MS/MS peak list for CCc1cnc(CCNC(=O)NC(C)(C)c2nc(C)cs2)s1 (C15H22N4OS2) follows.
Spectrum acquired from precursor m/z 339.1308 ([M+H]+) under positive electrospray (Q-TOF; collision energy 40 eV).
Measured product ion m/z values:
87.027 5; 125.030 4; 127.046 5; 128.054 50; 140.053 97; 157.080 19; 183.059 100
Collision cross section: 184.4
